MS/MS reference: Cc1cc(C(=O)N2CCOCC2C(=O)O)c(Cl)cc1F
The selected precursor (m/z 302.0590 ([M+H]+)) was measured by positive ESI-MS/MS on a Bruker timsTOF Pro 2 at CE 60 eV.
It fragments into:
83.029	5
107.030	44	C7H4F+
108.037	22	C7H5F+
116.991	14
123.000	3
143.006	100	C7H5ClF+
171.003	28	C8H5ClFO+
Ion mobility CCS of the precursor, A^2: 161.3
